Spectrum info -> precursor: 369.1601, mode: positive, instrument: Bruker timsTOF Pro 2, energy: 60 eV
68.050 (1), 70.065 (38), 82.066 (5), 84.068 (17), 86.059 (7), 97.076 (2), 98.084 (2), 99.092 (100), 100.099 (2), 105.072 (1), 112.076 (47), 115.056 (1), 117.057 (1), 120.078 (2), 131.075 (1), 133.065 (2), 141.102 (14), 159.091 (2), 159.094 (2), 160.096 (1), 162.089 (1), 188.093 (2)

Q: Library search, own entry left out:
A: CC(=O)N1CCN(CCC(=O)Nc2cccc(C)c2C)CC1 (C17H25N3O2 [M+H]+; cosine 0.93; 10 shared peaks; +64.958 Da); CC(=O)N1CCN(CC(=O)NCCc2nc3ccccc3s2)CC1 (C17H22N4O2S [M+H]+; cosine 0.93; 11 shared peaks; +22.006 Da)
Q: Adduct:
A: [M+H]+
Q: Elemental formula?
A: C16H24N4O4S
Q: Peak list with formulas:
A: 141.102 C7H13N2O+, 112.076 C6H10NO+, 99.092 C5H11N2+, 86.059 C4H8NO+, 84.068 C4H8N2+, 82.066 C5H8N+, 70.065 C4H8N+
Q: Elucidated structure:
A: CC(=O)N1CCN(CC(=O)Nc2cc(S(N)(=O)=O)cc(C)c2C)CC1
